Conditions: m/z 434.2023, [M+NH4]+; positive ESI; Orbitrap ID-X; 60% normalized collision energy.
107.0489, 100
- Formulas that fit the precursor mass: C19H28O10 (+0.5 ppm), C13H29N4O9P (+3.0 ppm), C12H26ClFN8O5 (-3.4 ppm); 73 CHNOPSFCl formulas within 5 ppm
- Elemental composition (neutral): C19H28O10
- Assign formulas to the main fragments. 107.0489 C7H7O+
- Write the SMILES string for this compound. OC1C(CO)OC(Oc2ccc(COC(=O)C(O)C(C)(O)CC)cc2)C(O)C1O
